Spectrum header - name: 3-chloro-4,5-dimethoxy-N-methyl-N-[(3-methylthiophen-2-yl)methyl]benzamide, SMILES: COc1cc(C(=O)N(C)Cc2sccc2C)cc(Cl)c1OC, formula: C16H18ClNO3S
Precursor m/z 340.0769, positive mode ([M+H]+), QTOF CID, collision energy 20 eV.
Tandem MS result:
#MZ|Abundance|assignment
199.016|100|C9H8ClO3+
111.027|77|C6H7S+
185.037|19|
CCS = 177.1
